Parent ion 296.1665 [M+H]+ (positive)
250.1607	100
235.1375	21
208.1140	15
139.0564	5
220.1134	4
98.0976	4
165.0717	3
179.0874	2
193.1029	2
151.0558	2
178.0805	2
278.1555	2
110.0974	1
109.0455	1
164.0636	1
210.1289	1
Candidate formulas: C9H22FN7OS (+0.6 ppm), C11H26ClN5S (-1.8 ppm), C16H22FNO3 (+2.9 ppm), C16H25NO2S (-4.7 ppm), C14H22ClN5 (+9.7 ppm); 18 CHNOPSFCl formulas within 10 ppm
What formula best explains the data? C16H22FNO3
Write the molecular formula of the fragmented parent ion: C16H23FNO3+
Peak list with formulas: 250.1607 C15H21FNO+; 235.1375 C14H18FNO+; 220.1134 C13H15FNO+; 208.1140 C12H15FNO+; 139.0564 C8H8FO+; 98.0976 C6H12N+
Output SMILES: COc1cccc(C2CCN(C(=O)C(C)(C)O)CC2)c1F
Instrument: Bruker timsTOF Pro 2
Collision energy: 40 eV
CCS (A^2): 171.6
